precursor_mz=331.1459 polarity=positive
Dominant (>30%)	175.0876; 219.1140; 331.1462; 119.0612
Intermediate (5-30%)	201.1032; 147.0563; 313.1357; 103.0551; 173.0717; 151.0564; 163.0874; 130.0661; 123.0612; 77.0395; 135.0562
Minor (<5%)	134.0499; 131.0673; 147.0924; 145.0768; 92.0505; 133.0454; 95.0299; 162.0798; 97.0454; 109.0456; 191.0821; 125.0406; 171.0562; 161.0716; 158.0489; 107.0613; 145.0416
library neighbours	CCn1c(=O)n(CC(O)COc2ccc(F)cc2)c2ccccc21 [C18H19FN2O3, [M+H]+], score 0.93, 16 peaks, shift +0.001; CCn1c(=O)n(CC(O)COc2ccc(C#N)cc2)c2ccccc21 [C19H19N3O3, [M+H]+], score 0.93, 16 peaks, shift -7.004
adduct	[M+H]+
formula	C18H19FN2O3
precursor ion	C18H20FN2O3+
fragments	313.1357 C18H18FN2O2+; 151.0564 C9H8FO+; 133.0454 C9H6F+; 123.0612 C8H8F+; 95.0299 C6H4F+
diagnostic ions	109.0456 = fluorobenzyl
smiles	CCn1c(=O)n(CC(O)COc2ccccc2F)c2ccccc21
instrument	Bruker timsTOF Pro 2
collision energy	20/40/60 eV combined
ccs	172.4
